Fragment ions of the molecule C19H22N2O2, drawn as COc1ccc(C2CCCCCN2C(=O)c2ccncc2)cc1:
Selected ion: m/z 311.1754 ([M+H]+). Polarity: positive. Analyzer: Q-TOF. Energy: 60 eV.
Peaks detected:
78.034; 16 (C5H4N+) / 79.042; 42 (C5H5N+)
80.050; 100 (C5H6N+) / 91.055; 8 (C7H7+)
106.029; 8 (C6H4NO+) / 106.066; 11 (C7H8N+)
121.065; 20 (C8H9O+) / 133.065; 7 (C9H9O+)
Ion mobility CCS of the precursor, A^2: 178.3
